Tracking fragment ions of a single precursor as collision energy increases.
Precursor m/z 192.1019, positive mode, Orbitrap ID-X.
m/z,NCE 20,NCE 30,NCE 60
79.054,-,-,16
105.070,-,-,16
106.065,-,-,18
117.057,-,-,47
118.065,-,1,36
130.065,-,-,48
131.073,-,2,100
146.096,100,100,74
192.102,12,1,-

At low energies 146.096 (C10H12N+) dominates the spectrum; 131.073 (C9H9N+) does so at high energies.
1. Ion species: [M+H]+
2. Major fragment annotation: 146.096 C10H12N+; 131.073 C9H9N+; 130.065 C9H8N+; 118.065 C8H8N+; 117.057 C8H7N+; 106.065 C7H8N+; 105.070 C8H9+; 79.054 C6H7+
3. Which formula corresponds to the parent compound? C11H13NO2
4. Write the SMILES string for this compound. CC1CC(C(=O)O)c2ccccc2N1
